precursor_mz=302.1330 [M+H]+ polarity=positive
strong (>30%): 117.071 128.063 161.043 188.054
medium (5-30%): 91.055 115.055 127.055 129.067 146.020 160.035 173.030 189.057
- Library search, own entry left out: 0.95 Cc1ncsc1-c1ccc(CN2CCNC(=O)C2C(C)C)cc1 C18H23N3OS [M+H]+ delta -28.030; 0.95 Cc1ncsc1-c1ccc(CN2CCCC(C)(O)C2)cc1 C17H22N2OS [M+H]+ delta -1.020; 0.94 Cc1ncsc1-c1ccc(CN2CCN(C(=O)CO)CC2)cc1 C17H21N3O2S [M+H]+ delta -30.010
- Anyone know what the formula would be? C16H19N3OS
- Any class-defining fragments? 91.055 = benzyl/tropylium
- What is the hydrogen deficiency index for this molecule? 9
- Structural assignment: Cc1ncsc1-c1ccc(CN2CCC(C(N)=O)C2)cc1
- Putative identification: 1-{[4-(4-methyl-1,3-thiazol-5-yl)phenyl]methyl}pyrrolidine-3-carboxamide
- Instrument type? Bruker timsTOF Pro 2
- Energy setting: 60 eV
- Collision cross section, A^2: 178.3
